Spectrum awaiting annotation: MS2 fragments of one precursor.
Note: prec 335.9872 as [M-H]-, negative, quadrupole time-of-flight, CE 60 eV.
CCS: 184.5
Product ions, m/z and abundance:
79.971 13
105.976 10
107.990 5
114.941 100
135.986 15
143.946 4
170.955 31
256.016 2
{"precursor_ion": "C12H12Cl2NO4S-", "fragments": "170.955 C6H2ClNOS-, 114.941 C4ClS-, 79.971 C4S-", "formula": "C12H13Cl2NO4S", "rdbe": "6", "groups": "carboxylic acid, amide, thiophene, aryl chloride", "smiles": "O=C(O)CN(C(=O)c1cc(Cl)sc1Cl)C1CCOCC1"}
